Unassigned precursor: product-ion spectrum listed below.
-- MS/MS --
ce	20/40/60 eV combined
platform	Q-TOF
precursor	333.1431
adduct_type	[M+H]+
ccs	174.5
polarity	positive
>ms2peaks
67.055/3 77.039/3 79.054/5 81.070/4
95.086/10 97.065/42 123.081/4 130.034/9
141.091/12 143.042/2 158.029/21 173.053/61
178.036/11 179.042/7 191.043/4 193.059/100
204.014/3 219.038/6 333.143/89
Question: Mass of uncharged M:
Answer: 332.1348
Question: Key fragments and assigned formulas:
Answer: 193.059 C7H8F3N2O+, 158.029 C6H4F2N2O+, 97.065 C6H9O+
Question: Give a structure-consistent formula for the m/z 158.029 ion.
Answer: C6H4F2N2O+
Question: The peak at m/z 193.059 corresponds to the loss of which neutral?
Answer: C8H12O2
Question: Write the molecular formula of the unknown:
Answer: C15H19F3N2O3
Question: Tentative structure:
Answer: COc1cc(C(F)(F)F)ncc1NC(=O)CCC1CCCOC1
